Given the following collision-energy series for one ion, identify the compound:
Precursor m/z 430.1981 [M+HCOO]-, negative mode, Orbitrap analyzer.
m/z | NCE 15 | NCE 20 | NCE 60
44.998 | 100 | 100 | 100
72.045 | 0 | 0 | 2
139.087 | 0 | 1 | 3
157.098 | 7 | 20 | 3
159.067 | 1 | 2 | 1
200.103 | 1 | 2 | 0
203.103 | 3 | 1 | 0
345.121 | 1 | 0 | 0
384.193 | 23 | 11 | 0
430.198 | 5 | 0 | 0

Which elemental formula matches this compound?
C21H27N3O4
Putative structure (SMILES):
CNC(=O)CC1CN(C(=O)NCCc2ccc(OC)c3ccccc23)CC1O
